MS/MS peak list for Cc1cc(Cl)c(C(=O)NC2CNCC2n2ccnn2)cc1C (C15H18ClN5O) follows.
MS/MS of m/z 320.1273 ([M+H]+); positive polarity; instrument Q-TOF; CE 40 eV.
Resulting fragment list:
167.0262:100
139.0313:23
103.0549:10
68.0505:10
141.0471:6
83.0610:5
184.0537:5
105.0704:3
77.0396:3
Collision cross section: 175.6
